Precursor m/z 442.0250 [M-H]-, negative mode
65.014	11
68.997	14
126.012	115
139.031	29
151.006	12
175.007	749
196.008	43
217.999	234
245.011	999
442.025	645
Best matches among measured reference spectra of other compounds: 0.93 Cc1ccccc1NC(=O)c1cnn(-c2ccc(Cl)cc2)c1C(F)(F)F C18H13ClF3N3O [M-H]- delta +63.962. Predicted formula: C18H13ClF3N3O3S. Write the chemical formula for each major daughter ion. 245.011 C10H5ClF3N2-; 175.007 C9H4ClN2-. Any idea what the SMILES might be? CS(=O)(=O)c1ccc(NC(=O)c2cnn(-c3ccc(Cl)cc3)c2C(F)(F)F)cc1. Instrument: Bruker timsTOF Pro 2. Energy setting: 20/40/60 eV combined. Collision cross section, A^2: 202.9.
